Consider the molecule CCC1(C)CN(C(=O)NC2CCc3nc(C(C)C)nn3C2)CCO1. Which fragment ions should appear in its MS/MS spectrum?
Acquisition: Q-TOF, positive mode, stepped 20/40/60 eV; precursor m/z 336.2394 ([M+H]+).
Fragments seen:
(125.095,5) / (164.119,8) / (191.094,8) / (192.101,5) / (207.125,100) / (336.240,79)
